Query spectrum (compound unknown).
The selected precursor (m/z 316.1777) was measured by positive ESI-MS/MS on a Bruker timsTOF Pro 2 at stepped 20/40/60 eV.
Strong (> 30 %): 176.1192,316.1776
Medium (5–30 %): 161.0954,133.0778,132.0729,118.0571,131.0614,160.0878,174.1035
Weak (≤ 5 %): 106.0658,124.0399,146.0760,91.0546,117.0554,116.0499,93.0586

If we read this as [M+H]+, the neutral should be 316.1777 - 1.0073 = 315.1704 Da.
Candidate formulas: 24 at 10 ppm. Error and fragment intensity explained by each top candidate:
C16H21N5O2 +2.9 ppm, 88%
C13H25N5O2S -7.8 ppm, 89%
C21H21N3 -9.9 ppm, 85%
Equal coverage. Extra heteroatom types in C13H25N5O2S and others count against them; C16H21N5O2 stands (+2.9 ppm, RDBE 9).
Top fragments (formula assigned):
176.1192 C10H14N3+, loss of C6H8N2O2
174.1035 C10H12N3+, loss of C6H10N2O2
160.0878 C9H10N3+, loss of C7H12N2O2
133.0778 C8H9N2+, loss of C8H13N3O2
131.0614 C8H7N2+, loss of C8H15N3O2
Fragment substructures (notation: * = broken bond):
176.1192 *CCCC(*)c1ccc(N(C)C)nn1
174.1035 *CCCC(*)c1ccc(N(C)C)nn1
160.0878 *CCC(*)c1ccc(N(C)C)nn1
Thus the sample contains 6-[1-(2,5-dimethyl-1,3-oxazole-4-carbonyl)pyrrolidin-2-yl]-N,N-dimethylpyridazin-3-amine (C16H21N5O2), drawn as Cc1nc(C(=O)N2CCCC2c2ccc(N(C)C)nn2)c(C)o1.
